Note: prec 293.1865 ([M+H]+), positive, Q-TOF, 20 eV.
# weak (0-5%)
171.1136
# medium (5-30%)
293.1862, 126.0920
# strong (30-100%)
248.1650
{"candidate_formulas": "C16H24N2O3 (+1.8 ppm), C15H29ClO3 (-4.4 ppm), C16H27ClF2 (+7.8 ppm), C13H28N2O3S (-9.7 ppm); 13 CHNOPSFCl formulas within 10 ppm", "formula": "C16H24N2O3", "smiles": "Cc1ccc(C)c(OCCN2CCOC(C)C2C(N)=O)c1"}
